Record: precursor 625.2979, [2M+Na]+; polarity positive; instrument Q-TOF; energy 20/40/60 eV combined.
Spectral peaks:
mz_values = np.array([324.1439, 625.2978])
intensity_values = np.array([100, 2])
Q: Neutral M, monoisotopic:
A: 301.1539
Q: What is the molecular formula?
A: C15H19N5O2
